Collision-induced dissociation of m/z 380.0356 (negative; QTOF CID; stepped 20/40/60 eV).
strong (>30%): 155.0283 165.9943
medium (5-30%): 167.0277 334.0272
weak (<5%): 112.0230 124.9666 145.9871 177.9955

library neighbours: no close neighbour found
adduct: [M+HCOO]-
candidate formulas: C12H12F3N3OS2 (0.0 ppm), C22H6FNO2 (-2.6 ppm), C11H8F3N3O6 (+2.6 ppm); 98 CHNOPSFCl formulas within 10 ppm
formula: C12H12F3N3OS2
fragments: 334.0272 C12H11F3N3OS2-; 165.9943 C5H3F3NS-; 155.0283 C6H7N2OS-
smiles: O=C(NCCc1nc(C(F)(F)F)cs1)NCc1cccs1
